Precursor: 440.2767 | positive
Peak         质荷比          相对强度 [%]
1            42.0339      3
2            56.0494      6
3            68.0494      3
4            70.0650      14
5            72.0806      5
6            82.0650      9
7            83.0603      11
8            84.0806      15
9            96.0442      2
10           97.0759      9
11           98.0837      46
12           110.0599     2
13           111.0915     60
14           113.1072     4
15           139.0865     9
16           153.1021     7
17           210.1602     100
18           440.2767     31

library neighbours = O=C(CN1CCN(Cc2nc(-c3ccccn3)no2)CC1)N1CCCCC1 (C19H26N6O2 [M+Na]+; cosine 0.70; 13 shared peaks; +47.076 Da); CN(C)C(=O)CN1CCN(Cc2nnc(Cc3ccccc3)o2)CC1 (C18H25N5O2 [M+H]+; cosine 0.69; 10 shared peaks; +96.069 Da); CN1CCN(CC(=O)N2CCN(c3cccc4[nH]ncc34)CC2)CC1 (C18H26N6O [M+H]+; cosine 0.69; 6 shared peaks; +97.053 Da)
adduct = [M+H]+
neutral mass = 439.2696
formula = C23H33N7O2
smiles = O=C(CN1CCN(Cc2nc(-c3ccc(N4CCCCC4)nc3)no2)CC1)N1CCCC1
instrument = Orbitrap ID-X, MSn scans merged into one pseudo-MS2
collision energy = NCE 20/30/40/60 merged
